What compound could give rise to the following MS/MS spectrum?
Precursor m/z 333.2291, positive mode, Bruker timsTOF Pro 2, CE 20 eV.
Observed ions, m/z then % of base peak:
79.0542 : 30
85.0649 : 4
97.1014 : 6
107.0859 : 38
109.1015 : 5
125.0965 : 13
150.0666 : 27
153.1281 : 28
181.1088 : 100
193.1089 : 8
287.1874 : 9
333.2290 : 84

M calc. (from [M+H]+): 333.2291 - 1.0073 = 332.2218 Da
Of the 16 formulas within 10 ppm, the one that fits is C18H28N4O2 (+1.8 ppm, RDBE 7).
Peak-by-peak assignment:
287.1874 C16H23N4O+, loss of ethanol (C2H6O)
193.1089 C9H13N4O+, loss of C9H16O
181.1088 C8H13N4O+, loss of C10H16O
153.1281 C10H17O+, loss of C8H12N4O
150.0666 C7H8N3O+, loss of C11H21NO
125.0965 C8H13O+, loss of C10H16N4O
107.0859 C8H11+, loss of C10H18N4O2
97.1014 C7H13+, loss of C11H16N4O2
79.0542 C6H7+, loss of C12H22N4O2
Fragment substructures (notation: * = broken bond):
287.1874 *C1CC(N(C)C(=O)c2ccc(N(C)C)nn2)C12CCCC2
193.1089 *C(*)N(C)C(=O)c1ccc(N(C)C)nn1
181.1088 *N(C)C(=O)c1ccc(N(C)C)nn1
153.1281 *C1CC(OCC)C12CCCC2
Answer: C18H28N4O2, C12(CCCC1)C(OCC)CC2N(C)C(=O)c1ccc(N(C)C)nn1
